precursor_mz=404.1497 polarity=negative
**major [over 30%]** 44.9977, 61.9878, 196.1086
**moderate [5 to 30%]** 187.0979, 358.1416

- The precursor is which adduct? [M+HCOO]-
- Formula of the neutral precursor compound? C15H25N3O5S
- Deduce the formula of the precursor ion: C16H26N3O7S-
- Assign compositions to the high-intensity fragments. 196.1086 C9H14N3O2-
- What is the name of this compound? N-cyclopropyl-2-{4-[(oxan-2-yl)methanesulfonyl]piperazin-1-yl}-2-oxoacetamide
- Connectivity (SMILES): O=C(NC1CC1)C(=O)N1CCN(S(=O)(=O)CC2CCCCO2)CC1
- Instrument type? Orbitrap ID-X
- Collision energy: NCE 20%
